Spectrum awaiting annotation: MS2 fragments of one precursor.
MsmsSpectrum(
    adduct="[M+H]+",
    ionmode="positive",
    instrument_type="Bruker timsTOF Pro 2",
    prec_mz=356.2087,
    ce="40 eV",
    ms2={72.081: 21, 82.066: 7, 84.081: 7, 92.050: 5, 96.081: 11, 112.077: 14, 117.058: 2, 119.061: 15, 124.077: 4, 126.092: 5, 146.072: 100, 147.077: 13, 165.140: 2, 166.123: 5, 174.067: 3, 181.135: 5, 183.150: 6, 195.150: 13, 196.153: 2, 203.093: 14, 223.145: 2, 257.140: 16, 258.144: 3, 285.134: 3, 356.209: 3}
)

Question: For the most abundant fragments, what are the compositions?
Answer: 257.140 C14H17N4O+, 203.093 C10H11N4O+, 195.150 C11H19N2O+, 146.072 C8H8N3+, 119.061 C7H7N2+, 112.077 C6H10NO+, 96.081 C6H10N+, 72.081 C4H10N+
Question: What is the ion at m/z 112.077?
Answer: C6H10NO+
Question: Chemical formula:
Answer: C19H25N5O2
Question: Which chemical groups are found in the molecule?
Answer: amide, piperidine, pyrrolidine, pyrazole
Question: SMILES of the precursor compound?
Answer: O=C(Cn1cc(-n2cccc2)cn1)N1CCC(C(=O)N2CCCC2)CC1
Question: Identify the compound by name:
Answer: 2-[4-(1H-pyrrol-1-yl)-1H-pyrazol-1-yl]-1-[4-(pyrrolidine-1-carbonyl)piperidin-1-yl]ethan-1-one
